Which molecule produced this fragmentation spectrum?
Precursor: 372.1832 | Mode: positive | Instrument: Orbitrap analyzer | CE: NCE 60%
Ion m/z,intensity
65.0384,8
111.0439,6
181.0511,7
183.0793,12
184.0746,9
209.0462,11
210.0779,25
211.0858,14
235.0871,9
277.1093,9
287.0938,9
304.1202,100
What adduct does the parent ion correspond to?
[M+H]+
exact_mass_neutral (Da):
371.1746
Ion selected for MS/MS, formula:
C22H22N5O+
Identify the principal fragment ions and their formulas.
304.1202 C17H14N5O+; 287.0938 C17H11N4O+; 277.1093 C16H13N4O+; 210.0779 C11H8N5+; 209.0462 C11H5N4O+
Can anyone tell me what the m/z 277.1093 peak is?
C16H13N4O+
Mass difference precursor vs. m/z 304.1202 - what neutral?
C5H8
Which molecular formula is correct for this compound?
C22H21N5O
How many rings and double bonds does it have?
15
What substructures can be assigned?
aniline nitrogen; benzene ring; pyrazole; pyrimidine
Top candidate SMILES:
n1(C2CCCC2)nc(-c2ccc(Oc3ccccc3)cc2)c2c(N)ncnc21
